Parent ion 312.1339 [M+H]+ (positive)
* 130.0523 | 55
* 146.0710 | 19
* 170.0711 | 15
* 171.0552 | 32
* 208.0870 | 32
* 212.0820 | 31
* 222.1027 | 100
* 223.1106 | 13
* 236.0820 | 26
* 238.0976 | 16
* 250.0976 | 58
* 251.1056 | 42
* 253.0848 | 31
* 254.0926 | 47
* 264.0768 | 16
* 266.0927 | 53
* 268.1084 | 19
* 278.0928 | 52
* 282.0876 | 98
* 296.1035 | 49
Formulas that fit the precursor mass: C17H17N3O3 (-1.2 ppm), C12H18ClN7O (+1.6 ppm), C11H23Cl2N5O (-4.3 ppm); 19 CHNOPSFCl formulas within 5 ppm
Which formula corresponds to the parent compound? C17H17N3O3
What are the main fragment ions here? 282.0876 C15H12N3O3+, 266.0927 C15H12N3O2+, 250.0976 C15H12N3O+, 222.1027 C14H12N3+, 130.0523 C8H6N2+
What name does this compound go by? 3,4,5-trimethoxy-N-[(4E)-quinazolin-4(1H)-ylidene]aniline
In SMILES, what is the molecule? COc1cc(Nc2ncnc3ccccc23)cc(OC)c1OC
Instrument: Orbitrap ID-X
Which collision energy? NCE 60%
